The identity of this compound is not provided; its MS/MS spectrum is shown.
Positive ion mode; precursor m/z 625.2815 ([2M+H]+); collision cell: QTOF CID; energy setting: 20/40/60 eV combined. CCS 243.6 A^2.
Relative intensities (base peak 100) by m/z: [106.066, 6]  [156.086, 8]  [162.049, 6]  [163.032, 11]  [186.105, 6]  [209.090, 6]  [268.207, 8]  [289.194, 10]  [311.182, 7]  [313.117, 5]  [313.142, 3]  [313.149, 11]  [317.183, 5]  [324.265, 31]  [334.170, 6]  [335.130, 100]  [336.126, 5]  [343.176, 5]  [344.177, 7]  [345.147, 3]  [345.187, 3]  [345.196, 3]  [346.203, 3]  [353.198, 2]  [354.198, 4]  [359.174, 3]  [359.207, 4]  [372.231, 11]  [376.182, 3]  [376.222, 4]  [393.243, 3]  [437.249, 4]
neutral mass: 312.1386
formula: C17H17FN4O
rdbe: 11
smiles: CCN(C(=O)c1cc(F)cc2[nH]cnc12)C(C)c1cccnc1
